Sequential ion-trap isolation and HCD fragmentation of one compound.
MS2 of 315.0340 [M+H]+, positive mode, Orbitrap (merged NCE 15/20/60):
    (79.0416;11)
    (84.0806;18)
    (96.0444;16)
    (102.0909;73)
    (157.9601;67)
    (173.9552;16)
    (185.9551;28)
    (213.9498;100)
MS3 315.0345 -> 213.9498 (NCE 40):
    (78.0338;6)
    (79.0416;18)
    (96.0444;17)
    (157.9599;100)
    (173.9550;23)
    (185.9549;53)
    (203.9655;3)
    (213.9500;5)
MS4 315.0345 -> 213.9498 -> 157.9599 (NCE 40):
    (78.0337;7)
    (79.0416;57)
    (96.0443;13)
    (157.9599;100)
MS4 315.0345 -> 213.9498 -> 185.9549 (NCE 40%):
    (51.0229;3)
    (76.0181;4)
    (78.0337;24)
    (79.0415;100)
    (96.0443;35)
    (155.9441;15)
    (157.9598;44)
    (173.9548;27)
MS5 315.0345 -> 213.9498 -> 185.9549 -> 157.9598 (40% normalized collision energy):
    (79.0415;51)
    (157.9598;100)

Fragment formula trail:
C12H16BrN2O3+ -(C5H11NO)-> C7H5BrNO2+ -(C2O2)-> C5H5BrN+
C12H16BrN2O3+ -(C5H11NO)-> C7H5BrNO2+ -(CO)-> C6H5BrNO+ -(CO)-> C5H5BrN+
{"formula": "C12H15BrN2O3", "smiles": "CCC1(O)CN(C(=O)Cn2cc(Br)ccc2=O)C1"}
